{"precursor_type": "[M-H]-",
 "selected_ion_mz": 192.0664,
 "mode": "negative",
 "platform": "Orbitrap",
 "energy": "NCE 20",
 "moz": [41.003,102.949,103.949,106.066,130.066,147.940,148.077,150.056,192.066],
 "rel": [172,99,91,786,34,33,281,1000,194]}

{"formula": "C10H11NO3", "fragments": "150.056 C8H8NO2-; 148.077 C9H10NO-; 106.066 C7H8N-", "neutral_losses": "C2H2O (ketene) to 150.056, CO2 (carbon dioxide) to 148.077", "groups": "carboxylic acid; amide; benzene ring", "smiles": "CC(=O)Nc1c(C)cccc1C(=O)O", "name": "2-Acetamido-3-methylbenzoic acid"}
